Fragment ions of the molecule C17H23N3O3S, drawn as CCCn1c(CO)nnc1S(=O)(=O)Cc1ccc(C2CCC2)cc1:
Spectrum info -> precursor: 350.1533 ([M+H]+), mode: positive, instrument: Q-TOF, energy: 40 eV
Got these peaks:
91.0545 ... 12 | 104.0622 ... 8 | 115.0544 ... 5 | 117.0702 ... 100 | 135.0924 ... 5 | 136.0880 ... 5 | 145.1016 ... 55 | 170.0971 ... 14 | 198.1030 ... 61 | 216.1135 ... 9 | 226.1341 ... 9 | 240.1506 ... 8 | 258.1605 ... 24
CCS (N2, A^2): 182.4
